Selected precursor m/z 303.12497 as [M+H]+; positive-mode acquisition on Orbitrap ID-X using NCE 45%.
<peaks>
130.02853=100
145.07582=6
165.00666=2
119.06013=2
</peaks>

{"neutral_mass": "302.1168", "formula": "C18H14N4O", "fragments": "145.07582 C9H9N2+, 130.02853 C8H4NO+", "smiles": "N#Cc1cccc(C(=O)N2CC(n3cnc4ccccc43)C2)c1"}
